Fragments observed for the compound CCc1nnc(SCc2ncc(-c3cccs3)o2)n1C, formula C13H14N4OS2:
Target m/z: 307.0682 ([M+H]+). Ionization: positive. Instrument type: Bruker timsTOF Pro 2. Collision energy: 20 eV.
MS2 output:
mass = 166.0138 164.0171 109.0110
Abundance = 6 100 12
Collision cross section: 172.0
